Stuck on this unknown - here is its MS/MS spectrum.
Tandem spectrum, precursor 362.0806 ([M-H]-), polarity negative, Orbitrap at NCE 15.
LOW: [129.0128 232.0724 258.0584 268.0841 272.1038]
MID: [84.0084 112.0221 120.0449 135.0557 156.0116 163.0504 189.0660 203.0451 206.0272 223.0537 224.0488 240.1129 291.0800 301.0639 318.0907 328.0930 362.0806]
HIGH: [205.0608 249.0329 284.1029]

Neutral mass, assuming [M-H]-: 362.0806 + 1.0073 = 363.0879 Da.
Candidates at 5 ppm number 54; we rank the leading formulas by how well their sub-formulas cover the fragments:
C16H17N3O5S -2.8 ppm, 99%
C11H18ClN7O3S -0.4 ppm, 95%
C14H19F2N3O2S2 -2.2 ppm, 95%
Fragment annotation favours C16H17N3O5S, with a -2.8 ppm error and RDBE of 10.
Working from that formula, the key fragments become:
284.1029 C15H14N3O3-, loss of CH2O2S
249.0329 C11H9N2O3S-, loss of C5H7NO2
223.0537 C10H11N2O2S-, loss of C6H5NO3
205.0608 C10H9N2O3-, loss of C6H7NO2S
156.0116 C6H6NO2S-, loss of C10H10N2O3
135.0557 C7H7N2O-, loss of C9H9NO4S
112.0221 C5H6NS-, loss of C11H10N2O5
Class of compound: Beta lactams
The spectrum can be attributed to cefadroxil, C16H17N3O5S, CC1=C(C(=O)O)N2C(=O)C(NC(=O)C(N)c3ccc(O)cc3)C2SC1.
